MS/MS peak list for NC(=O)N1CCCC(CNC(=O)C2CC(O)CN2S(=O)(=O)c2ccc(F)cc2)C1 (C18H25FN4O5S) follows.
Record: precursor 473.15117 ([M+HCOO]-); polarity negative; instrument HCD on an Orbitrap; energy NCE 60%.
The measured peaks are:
41.99850  3
44.99814  23
95.03041  30
158.99233  100
169.13485  3
174.00329  3
174.98721  3
188.01883  8
216.01381  10
